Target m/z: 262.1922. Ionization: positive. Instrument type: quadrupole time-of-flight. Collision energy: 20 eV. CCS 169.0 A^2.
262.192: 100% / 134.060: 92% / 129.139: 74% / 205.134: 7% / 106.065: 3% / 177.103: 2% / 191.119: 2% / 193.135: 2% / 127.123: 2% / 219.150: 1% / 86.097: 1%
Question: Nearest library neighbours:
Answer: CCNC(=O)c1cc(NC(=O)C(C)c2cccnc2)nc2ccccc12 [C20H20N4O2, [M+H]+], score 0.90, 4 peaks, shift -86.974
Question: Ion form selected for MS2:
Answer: [M+H]+
Question: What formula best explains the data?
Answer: C15H23N3O
Question: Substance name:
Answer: 1-(2-ethyl-4-methylpiperazin-1-yl)-2-(6-methylpyridin-3-yl)ethan-1-one
Question: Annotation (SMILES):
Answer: CCC1CN(C)CCN1C(=O)Cc1ccc(C)nc1
